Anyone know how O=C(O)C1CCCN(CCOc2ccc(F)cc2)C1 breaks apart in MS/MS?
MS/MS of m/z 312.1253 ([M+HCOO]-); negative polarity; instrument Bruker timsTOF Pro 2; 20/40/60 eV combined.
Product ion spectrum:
228.100 9
268.134 100 C14H19FNO3-
312.127 3
